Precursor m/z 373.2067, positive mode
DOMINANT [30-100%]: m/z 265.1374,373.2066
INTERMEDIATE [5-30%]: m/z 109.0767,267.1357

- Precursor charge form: [M+H]+
- neutral_monoisotopic_mass: 372.1984
- Elemental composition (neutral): C20H28N4OS
- Tentative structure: CC(=O)N(Cc1ccsc1)C1CC12CCN(Cc1c(C)n[nH]c1C)CC2
- Which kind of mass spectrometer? Bruker timsTOF Pro 2
- Which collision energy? 20 eV
- Collision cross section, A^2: 190.5
